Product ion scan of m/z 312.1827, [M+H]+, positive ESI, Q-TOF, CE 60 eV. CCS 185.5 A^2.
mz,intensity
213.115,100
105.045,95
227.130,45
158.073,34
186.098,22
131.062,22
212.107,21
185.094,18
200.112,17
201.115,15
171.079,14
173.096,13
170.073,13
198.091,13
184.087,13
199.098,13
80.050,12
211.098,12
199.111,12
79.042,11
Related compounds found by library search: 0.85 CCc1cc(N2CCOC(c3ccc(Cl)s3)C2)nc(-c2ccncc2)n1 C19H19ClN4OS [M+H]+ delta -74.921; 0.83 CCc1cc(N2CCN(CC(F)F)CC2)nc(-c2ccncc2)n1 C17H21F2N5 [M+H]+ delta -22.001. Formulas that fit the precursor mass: C14H22FN5O2 (-1.1 ppm), C17H21N5O (+2.6 ppm), C13H29NO5S (-3.9 ppm), C11H26ClN5O3 (+9.7 ppm); 20 CHNOPSFCl formulas within 10 ppm. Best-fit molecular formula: C17H21N5O. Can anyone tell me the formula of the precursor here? C17H22N5O+. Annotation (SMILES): CCc1cc(N2CCN(C(C)=O)CC2)nc(-c2ccncc2)n1. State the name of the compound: 1-{4-[6-ethyl-2-(pyridin-4-yl)pyrimidin-4-yl]piperazin-1-yl}ethan-1-one.
